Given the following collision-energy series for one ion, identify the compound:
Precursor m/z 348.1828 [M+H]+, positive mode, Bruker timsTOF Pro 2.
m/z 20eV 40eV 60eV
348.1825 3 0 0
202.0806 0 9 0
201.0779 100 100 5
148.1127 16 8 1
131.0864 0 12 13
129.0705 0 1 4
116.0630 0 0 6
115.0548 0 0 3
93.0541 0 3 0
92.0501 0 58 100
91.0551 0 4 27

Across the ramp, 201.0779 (C10H9N4O+) is the base peak at the low end and 92.0501 (C6H6N+) at the high end.
FORMULA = C20H21N5O
SMILES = O=C(Nc1ccnn1Cc1ccccn1)N1CCC(c2ccccc2)C1
